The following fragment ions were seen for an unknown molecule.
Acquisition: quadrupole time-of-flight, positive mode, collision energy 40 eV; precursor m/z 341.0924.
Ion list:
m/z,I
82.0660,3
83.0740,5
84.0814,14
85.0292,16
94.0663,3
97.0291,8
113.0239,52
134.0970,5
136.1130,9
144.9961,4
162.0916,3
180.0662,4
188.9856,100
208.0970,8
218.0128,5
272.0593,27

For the [M+H]+ case the neutral comes to 341.0924 - 1.0073 = 340.0851 Da.
Taking C13H16N4O5S from the 99 candidates at 10 ppm (+2.9 ppm error, RDBE 8).
Fragment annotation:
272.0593 C11H14NO5S+, loss of C2H3N3
218.0128 C7H8NO5S+, loss of C6H9N3
188.9856 C6H5O5S+, loss of C7H12N4
113.0239 C5H5O3+, loss of C8H12N4O2S
97.0291 C5H5O2+, loss of C8H12N4O3S
85.0292 C4H5O2+, loss of C9H12N4O3S
84.0814 C5H10N+, loss of C8H7N3O5S; tetrahydropyridinium (piperidine type)
Structure: Cc1cc(S(=O)(=O)N2CCCC(n3ccnn3)C2)oc1C(=O)O (C13H16N4O5S).
